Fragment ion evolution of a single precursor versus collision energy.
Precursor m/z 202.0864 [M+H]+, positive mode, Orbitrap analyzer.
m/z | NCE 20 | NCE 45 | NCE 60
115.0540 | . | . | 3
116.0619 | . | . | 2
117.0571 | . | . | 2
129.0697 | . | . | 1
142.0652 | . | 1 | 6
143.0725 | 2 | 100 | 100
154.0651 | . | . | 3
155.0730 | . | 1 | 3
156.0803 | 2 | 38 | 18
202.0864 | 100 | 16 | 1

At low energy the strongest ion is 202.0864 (C12H12NO2+), but at high energy 143.0725 (C10H9N+) outgrows it.
Formula	C12H11NO2
Smiles	c1cnc2ccccc2c1CCC(=O)O
Name	4-quinolinepropanoic acid
